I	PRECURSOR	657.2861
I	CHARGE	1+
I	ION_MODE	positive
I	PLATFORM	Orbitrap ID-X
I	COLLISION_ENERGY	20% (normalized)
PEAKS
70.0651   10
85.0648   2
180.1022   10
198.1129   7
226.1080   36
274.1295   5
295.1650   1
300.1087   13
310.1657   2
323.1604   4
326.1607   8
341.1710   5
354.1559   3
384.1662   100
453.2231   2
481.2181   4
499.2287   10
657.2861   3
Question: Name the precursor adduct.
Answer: [M+H]+
Question: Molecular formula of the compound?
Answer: C30H44N2O14
Question: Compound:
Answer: amyloid P-IN-1
Question: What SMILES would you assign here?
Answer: O=C(OCOC(=O)C1CCCN1C(=O)CCCCC(=O)N1CCCC1C(=O)OCOC(=O)OC1CCOCC1)OC1CCOCC1
